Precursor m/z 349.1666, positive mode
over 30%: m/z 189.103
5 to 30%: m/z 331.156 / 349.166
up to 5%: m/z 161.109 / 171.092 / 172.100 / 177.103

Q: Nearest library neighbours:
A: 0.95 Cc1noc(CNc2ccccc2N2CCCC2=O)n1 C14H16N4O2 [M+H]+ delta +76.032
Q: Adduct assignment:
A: [M+H]+
Q: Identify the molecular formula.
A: C20H20N4O2
Q: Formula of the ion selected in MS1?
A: C20H21N4O2+
Q: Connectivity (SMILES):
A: Cc1cccc(-c2noc(CNc3ccccc3N3CCCC3=O)n2)c1
Q: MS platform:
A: Bruker timsTOF Pro 2
Q: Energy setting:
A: 20 eV
Q: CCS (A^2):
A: 180.6
